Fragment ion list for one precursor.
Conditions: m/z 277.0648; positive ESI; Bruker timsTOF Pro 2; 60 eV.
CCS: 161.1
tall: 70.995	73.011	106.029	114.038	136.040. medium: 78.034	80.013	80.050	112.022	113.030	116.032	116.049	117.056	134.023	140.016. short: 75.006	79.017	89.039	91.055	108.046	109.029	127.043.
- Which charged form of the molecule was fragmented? [M+H]+
- Determine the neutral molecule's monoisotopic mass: 276.0569
- Can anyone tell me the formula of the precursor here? C13H13N2O3S+
- Fragment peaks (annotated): 136.040 C7H6NO2+, 134.023 C7H4NO2+, 114.038 C5H8NS+, 113.030 C5H7NS+, 112.022 C5H6NS+, 106.029 C6H4NO+, 80.050 C5H6N+, 78.034 C5H4N+
- Ion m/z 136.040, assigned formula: C7H6NO2+
- Which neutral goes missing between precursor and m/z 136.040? C6H7NOS
- So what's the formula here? C13H12N2O3S
- What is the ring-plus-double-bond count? 9
- Identify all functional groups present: amide; benzene ring; thiazole
- SMILES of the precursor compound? c12cc(NC(=O)c3sc(C)nc3C)ccc1OCO2
